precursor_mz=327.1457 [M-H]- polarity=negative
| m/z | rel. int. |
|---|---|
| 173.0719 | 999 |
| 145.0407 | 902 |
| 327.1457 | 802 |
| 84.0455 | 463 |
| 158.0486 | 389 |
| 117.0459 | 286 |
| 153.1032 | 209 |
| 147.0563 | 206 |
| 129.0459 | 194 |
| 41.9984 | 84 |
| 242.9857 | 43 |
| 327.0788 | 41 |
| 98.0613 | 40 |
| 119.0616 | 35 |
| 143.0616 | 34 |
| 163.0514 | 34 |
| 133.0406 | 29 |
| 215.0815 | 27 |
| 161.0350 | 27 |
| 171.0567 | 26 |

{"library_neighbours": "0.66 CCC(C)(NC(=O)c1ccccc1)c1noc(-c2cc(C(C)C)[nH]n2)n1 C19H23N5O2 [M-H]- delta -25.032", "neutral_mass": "328.1535", "formula": "C17H20N4O3", "fragments": "173.0719 C10H9N2O-, 145.0407 C8H5N2O-, 84.0455 C4H6NO-", "groups": "amide; lactam; pyridine; piperazine", "smiles": "O=C1CC(C(=O)N2CCN(C(=O)C3CC3)CC2)c2cccnc2N1", "instrument": "Orbitrap ID-X, MSn scans merged into one pseudo-MS2", "collision_energy": "merged NCE 20/40/45/60"}
